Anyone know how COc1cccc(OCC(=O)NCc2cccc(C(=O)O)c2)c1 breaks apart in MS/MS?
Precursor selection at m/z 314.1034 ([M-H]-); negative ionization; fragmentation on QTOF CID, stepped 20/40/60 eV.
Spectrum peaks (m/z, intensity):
77.040 21 C6H5-
80.027 36 C5H4O-
93.035 24 C6H5O-
107.039 112
108.022 554 C6H4O2-
122.060 107 C7H8NO-
123.045 525 C7H7O2-
147.044 25 C9H7O2-
180.066 23 C9H10NO3-
197.084 27
212.108 659 C14H14NO-
254.083 56 C15H12NO3-
256.099 175 C15H14NO3-
314.104 999 C17H16NO5-
Ion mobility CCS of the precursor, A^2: 173.4
